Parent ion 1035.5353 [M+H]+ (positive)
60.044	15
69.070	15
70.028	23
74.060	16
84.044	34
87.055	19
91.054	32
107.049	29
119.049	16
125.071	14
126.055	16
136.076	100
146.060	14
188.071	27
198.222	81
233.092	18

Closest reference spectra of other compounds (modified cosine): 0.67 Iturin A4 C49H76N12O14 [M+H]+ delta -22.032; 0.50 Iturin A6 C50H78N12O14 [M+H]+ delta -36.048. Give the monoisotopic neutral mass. 1034.5284. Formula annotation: C47H74N10O16. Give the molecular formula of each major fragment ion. 136.076 C8H10NO+; 107.049 C7H7O+; 91.054 C7H7+. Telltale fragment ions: 136.076 = tyrosine immonium; 107.049 = hydroxybenzyl; 91.054 = benzyl/tropylium. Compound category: Peptidomimetics / Hybrid peptides. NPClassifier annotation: Amino acids and Peptides; Oligopeptides; Cyclic peptides. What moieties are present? carboxylic acid; amide; lactam; phenol; alcohol; benzene ring; long alkyl chain. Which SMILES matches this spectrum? C(CCCCCCCCC1CC(=O)NC(CC(N)=O)C(=O)NC(Cc2ccc(O)cc2)C(=O)NC(CC(N)=O)C(=O)NC(CO)C(=O)NC(CCC(=O)O)C(=O)NC(CO)C(=O)NC(C(C)O)C(=O)N1)C(C)C. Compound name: Bacillomycin Lc 2. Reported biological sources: Bacillus subtilis. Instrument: Orbitrap ID-X. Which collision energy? 60% (normalized).
